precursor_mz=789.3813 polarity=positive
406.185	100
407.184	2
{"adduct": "[2M+Na]+", "formula": "C20H25N5O3", "fragments": "406.185 C20H25N5NaO3+", "instrument": "Bruker timsTOF Pro 2", "collision_energy": "20 eV", "ccs": "269.5"}
